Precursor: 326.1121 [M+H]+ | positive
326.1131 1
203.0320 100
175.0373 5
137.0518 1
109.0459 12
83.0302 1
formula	C15H14F3N3O2
smiles	C1Cc2n[nH]cc2N(C(=O)c2ccc(OC(F)(F)F)c(C)c2)C1
instrument	Bruker timsTOF Pro 2
collision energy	40 eV
ccs	180.9
